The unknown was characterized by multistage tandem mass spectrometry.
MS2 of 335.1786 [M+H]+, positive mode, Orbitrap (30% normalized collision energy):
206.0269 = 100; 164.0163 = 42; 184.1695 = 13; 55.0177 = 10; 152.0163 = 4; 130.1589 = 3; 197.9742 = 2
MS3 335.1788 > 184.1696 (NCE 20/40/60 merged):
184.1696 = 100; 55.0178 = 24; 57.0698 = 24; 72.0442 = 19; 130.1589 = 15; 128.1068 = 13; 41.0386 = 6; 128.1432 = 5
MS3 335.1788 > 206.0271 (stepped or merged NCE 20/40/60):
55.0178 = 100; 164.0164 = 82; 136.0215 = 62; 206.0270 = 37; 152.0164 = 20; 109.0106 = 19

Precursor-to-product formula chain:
C18H27N2O2S+ -(C7H5NOS)-> C11H22NO+
C18H27N2O2S+ -(C8H19N)-> C10H8NO2S+
1. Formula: C18H26N2O2S
2. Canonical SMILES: CCCCN(CCCC)C(=O)CCn1c(=O)sc2ccccc21
